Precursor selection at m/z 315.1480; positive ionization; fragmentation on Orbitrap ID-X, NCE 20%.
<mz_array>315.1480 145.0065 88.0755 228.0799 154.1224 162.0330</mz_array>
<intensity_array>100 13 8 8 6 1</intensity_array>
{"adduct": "[M+H]+", "precursor_ion": "C13H23N4O3S+", "neutral_losses": "C4H9NO (morpholine) to 228.0799", "formula": "C13H22N4O3S", "groups": "tertiary amine, sulfonamide, morpholine, pyrazole", "smiles": "Cn1cc(S(=O)(=O)NCC2(N3CCOCC3)CCC2)cn1"}
